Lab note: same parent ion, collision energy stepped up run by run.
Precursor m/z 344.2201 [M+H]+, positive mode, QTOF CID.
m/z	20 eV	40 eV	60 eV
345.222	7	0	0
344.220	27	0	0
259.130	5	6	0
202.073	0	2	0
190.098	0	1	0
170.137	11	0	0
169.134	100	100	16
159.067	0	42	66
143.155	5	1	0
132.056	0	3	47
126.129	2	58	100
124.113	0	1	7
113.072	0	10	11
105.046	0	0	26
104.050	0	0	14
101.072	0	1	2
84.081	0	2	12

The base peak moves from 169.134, C9H17N2O+, at the lowest energy to 126.129, C8H16N+, at the highest.
FRAGMENTS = 169.134 C9H17N2O+; 159.067 C8H7N4+; 132.056 C7H6N3+; 126.129 C8H16N+; 113.072 C5H9N2O+; 105.046 C6H5N2+; 84.081 C5H10N+
FORMULA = C17H25N7O
SMILES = O=C(NCc1cccnc1-n1cncn1)NC(C)CN1CCCCC1
